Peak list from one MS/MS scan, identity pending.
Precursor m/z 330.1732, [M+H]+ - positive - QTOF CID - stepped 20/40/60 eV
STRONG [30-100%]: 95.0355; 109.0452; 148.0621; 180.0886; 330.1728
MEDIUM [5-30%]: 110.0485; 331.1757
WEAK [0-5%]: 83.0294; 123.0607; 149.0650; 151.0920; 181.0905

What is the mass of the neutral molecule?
329.1652
What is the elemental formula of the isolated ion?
C17H21FN5O+
Top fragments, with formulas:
180.0886 C7H10N5O+, 148.0621 C6H6N5+, 109.0452 C7H6F+
Assign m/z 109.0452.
C7H6F+
Which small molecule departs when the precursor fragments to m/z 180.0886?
C10H11F
Any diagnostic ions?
109.0452 = fluorobenzyl
Based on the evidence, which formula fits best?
C17H20FN5O
What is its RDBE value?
10
Functional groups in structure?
methoxy, aniline nitrogen, benzene ring, pyrimidine, aryl fluoride
Identify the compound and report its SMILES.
COCc1cc(NCC(C)(C)c2ccc(F)cc2)n2ncnc2n1
